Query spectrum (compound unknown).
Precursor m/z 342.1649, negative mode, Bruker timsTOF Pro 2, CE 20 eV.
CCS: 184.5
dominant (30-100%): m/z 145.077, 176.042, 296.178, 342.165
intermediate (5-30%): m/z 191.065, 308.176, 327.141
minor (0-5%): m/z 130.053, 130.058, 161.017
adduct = [M-H]-
formula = C19H25N3OS
groups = amide, thioether, benzene ring, imidazole
name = N-[2-(cyclohex-1-en-1-yl)ethyl]-2-{2-[(methylsulfanyl)methyl]-1H-1,3-benzodiazol-1-yl}acetamide
smiles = N(CCC1=CCCCC1)C(=O)Cn1c(CSC)nc2ccccc21
